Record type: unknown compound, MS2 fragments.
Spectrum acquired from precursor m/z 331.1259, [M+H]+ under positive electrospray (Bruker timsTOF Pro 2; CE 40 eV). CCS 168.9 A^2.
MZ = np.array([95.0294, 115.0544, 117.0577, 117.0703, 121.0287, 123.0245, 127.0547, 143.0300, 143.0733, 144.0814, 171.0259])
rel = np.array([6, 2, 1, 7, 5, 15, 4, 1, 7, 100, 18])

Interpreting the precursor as [M+H]+ gives M = 331.1259 - 1.0073, i.e. 330.1186 Da.
formula_candidates=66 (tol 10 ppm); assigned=C18H16F2N2O2; error=+1.9 ppm; rdbe=11
Annotated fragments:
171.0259 C8H5F2O2+, loss of C10H12N2
143.0733 C10H9N+, loss of C8H8F2NO2
123.0245 C7H4FO+, loss of C11H13FN2O
121.0287 C7H5O2+, loss of C11H12F2N2
95.0294 C6H4F+, loss of C12H13FN2O2
Each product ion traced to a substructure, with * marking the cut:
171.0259 *C(=O)c1ccccc1OC(F)F
143.0733 *CCc1c[nH]c2ccccc12
121.0287 *Oc1ccccc1C(*)=O
Compound: O=C(NCCc1c[nH]c2ccccc12)c1ccccc1OC(F)F; Formula: C18H16F2N2O2
